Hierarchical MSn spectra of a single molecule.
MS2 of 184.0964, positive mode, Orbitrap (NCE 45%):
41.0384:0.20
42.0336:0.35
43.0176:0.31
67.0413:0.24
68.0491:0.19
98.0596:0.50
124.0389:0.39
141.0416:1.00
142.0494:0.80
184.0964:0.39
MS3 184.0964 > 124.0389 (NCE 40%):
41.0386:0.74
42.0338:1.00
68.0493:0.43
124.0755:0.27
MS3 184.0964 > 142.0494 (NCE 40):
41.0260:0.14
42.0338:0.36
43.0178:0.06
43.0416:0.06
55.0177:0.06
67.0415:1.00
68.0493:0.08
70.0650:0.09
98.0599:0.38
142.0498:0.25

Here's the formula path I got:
C9H14NO3+ -(C3H8O)-> C6H6NO2+
C9H14NO3+ -(C3H6)-> C6H8NO3+
ADDUCT: [M+H]+
FORMULA: C9H13NO3
SMILES: Cc1nc(CC(C)C)oc1C(=O)O
